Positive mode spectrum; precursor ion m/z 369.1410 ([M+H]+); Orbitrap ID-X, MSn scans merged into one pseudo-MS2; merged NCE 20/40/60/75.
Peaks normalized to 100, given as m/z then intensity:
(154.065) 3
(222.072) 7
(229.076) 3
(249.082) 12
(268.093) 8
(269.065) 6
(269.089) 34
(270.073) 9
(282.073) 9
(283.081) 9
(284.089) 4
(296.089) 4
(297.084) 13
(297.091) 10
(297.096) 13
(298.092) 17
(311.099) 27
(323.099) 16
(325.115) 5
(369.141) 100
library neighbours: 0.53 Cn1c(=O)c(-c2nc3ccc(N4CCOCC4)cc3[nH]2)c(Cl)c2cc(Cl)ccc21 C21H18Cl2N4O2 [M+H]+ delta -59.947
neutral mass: 368.1336
formula: C21H18F2N2O2
fragments: 323.099 C19H13F2N2O+; 311.099 C18H13F2N2O+; 298.092 C17H12F2N2O+; 297.084 C17H11F2N2O+; 283.081 C17H11F2NO+; 282.073 C17H10F2NO+; 269.089 C16H11F2N2+; 249.082 C16H10FN2+
smiles: Oc1c(F)cc(-c2cnccc2-c2ccc(N3CCOCC3)cc2)cc1F
